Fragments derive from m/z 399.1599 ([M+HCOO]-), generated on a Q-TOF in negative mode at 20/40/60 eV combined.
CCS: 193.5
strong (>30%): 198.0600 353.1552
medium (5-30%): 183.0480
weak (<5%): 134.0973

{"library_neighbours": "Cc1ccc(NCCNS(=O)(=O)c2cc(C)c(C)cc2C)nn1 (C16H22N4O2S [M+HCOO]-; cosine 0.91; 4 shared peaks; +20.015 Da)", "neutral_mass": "354.1613", "candidate_formulas": "C17H23F5O2 (-0.3 ppm), C17H26N2O4S (+1.0 ppm), C14H25ClF2N4O2 (-4.8 ppm), C13H19F5N6 (+7.2 ppm); 60 CHNOPSFCl formulas within 10 ppm", "formula": "C17H26N2O4S", "fragments": "353.1552 C17H25N2O4S-, 198.0600 C9H12NO2S-, 183.0480 C9H11O2S-", "rdbe": "6", "name": "N-(2-hydroxyethyl)-1-[4-(propan-2-yl)benzenesulfonyl]piperidine-4-carboxamide", "smiles": "CC(C)c1ccc(S(=O)(=O)N2CCC(C(=O)NCCO)CC2)cc1"}
